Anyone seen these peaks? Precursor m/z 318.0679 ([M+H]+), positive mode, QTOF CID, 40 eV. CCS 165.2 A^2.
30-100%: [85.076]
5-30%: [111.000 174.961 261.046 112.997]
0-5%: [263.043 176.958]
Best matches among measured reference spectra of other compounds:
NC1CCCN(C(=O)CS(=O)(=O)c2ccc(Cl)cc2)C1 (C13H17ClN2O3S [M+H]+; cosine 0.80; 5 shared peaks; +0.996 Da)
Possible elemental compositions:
C9H10F2N7O2P (+1.4 ppm), C12H16ClN3O3S (+1.7 ppm), C14H17Cl2NO3 (+6.5 ppm); 67 CHNOPSFCl formulas within 10 ppm
So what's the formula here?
C12H16ClN3O3S
Ring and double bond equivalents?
6
Structural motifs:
sulfonamide, urea, benzene ring, piperazine, aryl chloride
Q: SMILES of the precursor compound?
O=S(=O)(c1ccc(Cl)cc1)N1CCN(C(=O)NC)CC1
